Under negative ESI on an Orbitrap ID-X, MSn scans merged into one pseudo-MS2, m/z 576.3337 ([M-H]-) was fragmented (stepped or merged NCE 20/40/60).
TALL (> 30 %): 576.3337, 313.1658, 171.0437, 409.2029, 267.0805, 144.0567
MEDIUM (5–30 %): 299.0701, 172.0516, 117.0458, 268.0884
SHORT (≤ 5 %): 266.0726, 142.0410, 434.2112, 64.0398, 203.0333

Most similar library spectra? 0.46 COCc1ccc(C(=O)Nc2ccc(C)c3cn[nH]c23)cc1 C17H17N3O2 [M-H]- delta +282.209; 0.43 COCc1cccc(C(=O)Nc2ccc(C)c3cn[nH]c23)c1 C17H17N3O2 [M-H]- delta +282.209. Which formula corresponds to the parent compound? C33H44FN5O3. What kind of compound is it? Benzene and substituted derivatives / Benzoic acids and derivatives. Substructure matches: amide; alcohol; tertiary amine; benzene ring; piperidine; imidazole; aryl fluoride. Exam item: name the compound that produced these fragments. Belizatinib. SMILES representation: C(C)(C)NC(=O)C1CCC(n2c(NC(=O)c3ccc(F)cc3)nc3ccc(CN4CCC(C(C)(C)O)CC4)cc32)CC1.
